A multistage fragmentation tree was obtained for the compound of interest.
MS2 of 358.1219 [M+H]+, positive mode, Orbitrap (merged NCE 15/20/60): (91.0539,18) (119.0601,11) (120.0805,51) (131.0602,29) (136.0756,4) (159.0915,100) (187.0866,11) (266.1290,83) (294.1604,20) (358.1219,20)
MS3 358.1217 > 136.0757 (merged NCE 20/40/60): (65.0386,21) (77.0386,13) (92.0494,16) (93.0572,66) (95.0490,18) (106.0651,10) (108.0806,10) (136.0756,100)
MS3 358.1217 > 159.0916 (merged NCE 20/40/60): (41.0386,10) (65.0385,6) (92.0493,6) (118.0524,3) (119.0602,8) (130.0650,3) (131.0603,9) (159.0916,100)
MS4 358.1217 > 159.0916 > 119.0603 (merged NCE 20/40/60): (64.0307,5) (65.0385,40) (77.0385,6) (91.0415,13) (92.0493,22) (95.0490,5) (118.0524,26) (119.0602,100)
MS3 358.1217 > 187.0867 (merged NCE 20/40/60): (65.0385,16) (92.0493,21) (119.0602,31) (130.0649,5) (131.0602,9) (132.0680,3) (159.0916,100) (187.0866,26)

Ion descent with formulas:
C18H20N3O3S+ -(C10H10N2O2S)-> C8H10NO+
C18H20N3O3S+ -(C8H9NO3S)-> C10H11N2+ -(C3H4)-> C7H7N2+
C18H20N3O3S+ -(C7H9NO2S)-> C11H11N2O+
{"formula": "C18H19N3O3S", "smiles": "CN(C(=O)CN1c2ccccc2N(C2CC2)S1(=O)=O)c1ccccc1", "name": "2-(3-cyclopropyl-2,2-dioxo-1,3-dihydro-2lambda6,1,3-benzothiadiazol-1-yl)-N-methyl-N-phenylacetamide"}
